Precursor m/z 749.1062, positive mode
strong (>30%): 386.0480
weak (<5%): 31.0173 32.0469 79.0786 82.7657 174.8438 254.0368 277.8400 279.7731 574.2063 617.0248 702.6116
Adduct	[2M+Na]+
Formula	C16H18BrN3O2
Precursor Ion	C32H36Br2N6NaO4+
Smiles	CC1(C)CN(C(=O)Cc2ccn(C)n2)c2ccc(Br)cc2O1
Name	1-(7-bromo-2,2-dimethyl-3,4-dihydro-2H-1,4-benzoxazin-4-yl)-2-(1-methyl-1H-pyrazol-3-yl)ethan-1-one
Instrument	Bruker timsTOF Pro 2
Collision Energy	stepped 20/40/60 eV
Ccs	240.6
